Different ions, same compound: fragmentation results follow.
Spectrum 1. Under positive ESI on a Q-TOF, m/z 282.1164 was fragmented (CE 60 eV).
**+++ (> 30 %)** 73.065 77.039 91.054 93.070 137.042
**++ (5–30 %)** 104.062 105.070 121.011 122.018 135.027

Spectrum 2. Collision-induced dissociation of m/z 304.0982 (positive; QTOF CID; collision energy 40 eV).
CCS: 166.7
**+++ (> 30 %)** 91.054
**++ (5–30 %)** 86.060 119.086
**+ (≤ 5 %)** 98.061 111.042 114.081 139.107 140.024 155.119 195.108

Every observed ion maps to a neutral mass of 281.1091 from 282.1164 as [M+H]+, 281.1090 from 304.0982 as [M+Na]+.
Formula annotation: C14H19NO3S. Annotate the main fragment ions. from the [M+Na]+ precursor, 195.108 C11H17NS+; 91.054 C7H7+; 86.060 C4H8NO+. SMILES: COC(=O)C(C)(C)NC(=O)CSc1ccc(C)cc1.
